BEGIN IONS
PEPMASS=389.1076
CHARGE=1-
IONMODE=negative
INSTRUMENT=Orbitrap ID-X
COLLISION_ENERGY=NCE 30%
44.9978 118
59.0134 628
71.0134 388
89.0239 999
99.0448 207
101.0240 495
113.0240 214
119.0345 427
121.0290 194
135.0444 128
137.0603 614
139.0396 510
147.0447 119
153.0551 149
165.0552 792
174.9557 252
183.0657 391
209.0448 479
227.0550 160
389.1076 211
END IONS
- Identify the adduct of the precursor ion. [M-H]-
- formula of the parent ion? C16H21O11-
- Determine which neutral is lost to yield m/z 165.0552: C7H12O8
- Provide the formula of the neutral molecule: C16H22O11
- Structure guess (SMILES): O=C(O)C1=COC(OC2OC(CO)C(O)C(O)C2O)C2C(CO)=CC(O)C12
- Can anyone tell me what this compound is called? Deacetylasperulosidic acid
- The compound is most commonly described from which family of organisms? Rubiaceae
